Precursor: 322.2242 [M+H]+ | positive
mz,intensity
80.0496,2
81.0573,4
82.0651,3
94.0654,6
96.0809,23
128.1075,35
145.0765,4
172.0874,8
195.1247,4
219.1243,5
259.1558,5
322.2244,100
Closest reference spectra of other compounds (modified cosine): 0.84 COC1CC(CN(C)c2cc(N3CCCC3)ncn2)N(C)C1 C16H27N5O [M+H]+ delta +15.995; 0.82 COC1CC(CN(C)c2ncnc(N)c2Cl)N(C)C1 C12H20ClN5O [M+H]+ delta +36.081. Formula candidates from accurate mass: C16H27N5O2 (+1.4 ppm), C14H32N3O3P (-3.8 ppm), C11H28ClN9 (+4.1 ppm); 11 CHNOPSFCl formulas within 10 ppm. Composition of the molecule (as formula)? C16H27N5O2. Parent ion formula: C16H28N5O2+. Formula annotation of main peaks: 259.1558 C14H19N4O+; 172.0874 C10H10N3+; 128.1075 C7H14NO+; 96.0809 C6H10N+; 94.0654 C6H8N+. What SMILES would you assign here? COC1CC(CN(C)c2cc(N3CCOCC3)ncn2)N(C)C1. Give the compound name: N-{[(2S,4S)-4-methoxy-1-methylpyrrolidin-2-yl]methyl}-N-methyl-6-(morpholin-4-yl)pyrimidin-4-amine. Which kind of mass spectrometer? Bruker timsTOF Pro 2. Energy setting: 20/40/60 eV combined. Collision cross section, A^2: 176.2.
